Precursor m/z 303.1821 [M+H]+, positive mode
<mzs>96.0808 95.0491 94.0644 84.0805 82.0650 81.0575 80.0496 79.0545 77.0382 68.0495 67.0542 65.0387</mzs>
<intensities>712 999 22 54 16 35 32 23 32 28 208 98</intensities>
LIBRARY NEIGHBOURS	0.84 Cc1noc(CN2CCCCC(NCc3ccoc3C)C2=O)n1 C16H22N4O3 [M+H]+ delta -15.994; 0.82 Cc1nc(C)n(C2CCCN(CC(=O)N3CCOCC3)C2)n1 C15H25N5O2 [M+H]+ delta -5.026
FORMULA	C16H22N4O2
SMILES	CC(NC(=O)CN1CCCC1Cn1cccn1)c1ccco1
INSTRUMENT	Bruker timsTOF Pro 2
COLLISION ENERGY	60 eV
CCS	172.2
